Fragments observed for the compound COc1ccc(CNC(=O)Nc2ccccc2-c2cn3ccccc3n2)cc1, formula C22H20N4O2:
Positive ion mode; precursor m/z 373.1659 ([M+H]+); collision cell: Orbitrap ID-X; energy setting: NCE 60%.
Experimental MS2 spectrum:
M/Z | 106.0651 | 121.0648 | 208.0873 | 210.1029 | 218.0717 | 236.0822
rel. int. | 10 | 3 | 2 | 28 | 4 | 100
